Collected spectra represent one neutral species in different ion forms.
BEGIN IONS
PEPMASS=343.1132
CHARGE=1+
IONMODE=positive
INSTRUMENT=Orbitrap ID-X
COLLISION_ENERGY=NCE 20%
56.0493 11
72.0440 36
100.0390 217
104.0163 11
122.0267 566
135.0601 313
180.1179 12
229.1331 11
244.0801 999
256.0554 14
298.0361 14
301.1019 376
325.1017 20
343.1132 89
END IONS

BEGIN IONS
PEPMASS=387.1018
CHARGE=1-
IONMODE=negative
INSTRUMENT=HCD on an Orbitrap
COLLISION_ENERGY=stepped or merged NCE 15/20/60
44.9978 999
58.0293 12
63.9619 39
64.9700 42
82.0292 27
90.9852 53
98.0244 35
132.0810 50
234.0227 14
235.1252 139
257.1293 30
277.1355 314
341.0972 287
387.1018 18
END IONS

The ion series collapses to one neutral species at 342.1059 from 343.1132 as [M+H]+, 342.1036 from 387.1018 as [M+HCOO]-.
Q: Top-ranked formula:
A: C15H19FN2O4S
Q: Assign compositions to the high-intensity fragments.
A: from the [M+HCOO]- precursor, 341.0972 C15H18FN2O4S-; 277.1355 C15H18FN2O2-; 235.1252 C13H16FN2O-; 64.9700 HO2S-; 63.9619 O2S-
Q: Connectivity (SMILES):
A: CC(=O)NCC(=O)N1CCC(c2ccccc2F)S(=O)(=O)CC1
